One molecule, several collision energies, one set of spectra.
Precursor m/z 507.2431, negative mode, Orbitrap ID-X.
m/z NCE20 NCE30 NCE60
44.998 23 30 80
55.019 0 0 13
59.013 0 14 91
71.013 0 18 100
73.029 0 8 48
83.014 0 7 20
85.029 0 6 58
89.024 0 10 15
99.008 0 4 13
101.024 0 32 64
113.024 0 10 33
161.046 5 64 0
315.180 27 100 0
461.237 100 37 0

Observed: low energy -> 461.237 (C22H37O10-) base peak; high energy -> 71.013 (C3H3O2-) base peak.
Question: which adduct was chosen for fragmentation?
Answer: [M+HCOO]-
Question: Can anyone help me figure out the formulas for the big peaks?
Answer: 461.237 C22H37O10-, 161.046 C6H9O5-, 113.024 C5H5O3-, 101.024 C4H5O3-, 99.008 C4H3O3-, 89.024 C3H5O3-, 85.029 C4H5O2-, 83.014 C4H3O2-
Question: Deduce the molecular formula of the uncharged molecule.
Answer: C22H38O10
Question: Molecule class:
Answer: Organooxygen compounds / Carbohydrates and carbohydrate conjugates
Question: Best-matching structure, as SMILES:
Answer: CC1=CCC(C(C)(C)OC2OC(COC3OC(C)C(O)C(O)C3O)C(O)C(O)C2O)CC1
